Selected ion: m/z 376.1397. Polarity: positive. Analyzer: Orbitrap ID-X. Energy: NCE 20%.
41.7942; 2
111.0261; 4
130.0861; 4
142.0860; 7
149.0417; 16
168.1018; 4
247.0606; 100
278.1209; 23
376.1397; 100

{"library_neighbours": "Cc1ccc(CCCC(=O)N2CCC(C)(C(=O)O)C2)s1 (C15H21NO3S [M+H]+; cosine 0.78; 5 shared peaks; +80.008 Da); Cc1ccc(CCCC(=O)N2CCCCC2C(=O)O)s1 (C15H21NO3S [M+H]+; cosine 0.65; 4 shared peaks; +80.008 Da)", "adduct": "[M+H]+", "formula": "C20H25NO2S2", "smiles": "Cc1ccsc1C(=CCCN1CCCC(C(=O)O)C1)c1sccc1C", "name": "tiagabine"}
